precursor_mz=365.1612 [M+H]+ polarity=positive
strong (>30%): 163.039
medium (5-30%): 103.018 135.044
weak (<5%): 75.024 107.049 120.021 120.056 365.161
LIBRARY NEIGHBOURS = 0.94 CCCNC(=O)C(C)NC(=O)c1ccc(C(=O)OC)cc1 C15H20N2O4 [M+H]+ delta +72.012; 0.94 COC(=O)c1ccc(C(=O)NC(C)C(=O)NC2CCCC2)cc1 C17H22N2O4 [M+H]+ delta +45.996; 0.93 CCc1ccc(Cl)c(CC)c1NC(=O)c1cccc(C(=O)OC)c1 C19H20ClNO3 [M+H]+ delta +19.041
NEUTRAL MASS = 364.1535
FORMULA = C20H20N4O3
SMILES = COC(=O)c1ccc(C(=O)N2CCC(c3nnc4ccccn34)CC2)cc1
INSTRUMENT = Bruker timsTOF Pro 2
COLLISION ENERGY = 40 eV
CCS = 195.5
